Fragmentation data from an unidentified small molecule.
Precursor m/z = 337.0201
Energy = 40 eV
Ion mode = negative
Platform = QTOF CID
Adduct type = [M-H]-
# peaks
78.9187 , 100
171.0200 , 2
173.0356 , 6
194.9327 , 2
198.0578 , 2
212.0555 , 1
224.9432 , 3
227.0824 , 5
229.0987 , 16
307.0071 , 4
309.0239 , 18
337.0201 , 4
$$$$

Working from [M-H]-: M = 337.0201 + 1.0073 = 338.0274 Da.
Elemental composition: C14H15BrN2O3, +2.3 ppm, RDBE 8.
Assigned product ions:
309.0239 C13H14BrN2O2-, loss of carbon monoxide (CO)
307.0071 C13H12BrN2O2-, loss of formaldehyde (CH2O)
229.0987 C13H13N2O2-, loss of CHBrO
227.0824 C13H11N2O2-, loss of CH3BrO
173.0356 C9H5N2O2-, loss of C5H9BrO
78.9187 Br-, loss of C14H14N2O3; bromide
Give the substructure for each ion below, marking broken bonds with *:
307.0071 *C(=O)Nc1cc(Br)c(C(=O)N(C)CC(=C)C)cc1*
This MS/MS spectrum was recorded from C=C(C)CN(C)C(=O)c1cc2c(cc1Br)NC(=O)CO2, which has the formula C14H15BrN2O3.
